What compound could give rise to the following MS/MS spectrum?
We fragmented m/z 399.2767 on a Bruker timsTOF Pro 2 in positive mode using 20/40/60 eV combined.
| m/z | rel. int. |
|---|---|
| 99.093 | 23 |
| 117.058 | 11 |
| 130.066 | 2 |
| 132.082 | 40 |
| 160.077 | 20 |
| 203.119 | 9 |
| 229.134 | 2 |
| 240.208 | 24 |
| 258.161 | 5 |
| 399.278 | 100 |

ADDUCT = [M+H]+
FORMULA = C23H34N4O2
SMILES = C1(C)CCC(NC(=O)CN2CCN(C(=O)C3CCCc4cccnc43)CC2)CC1
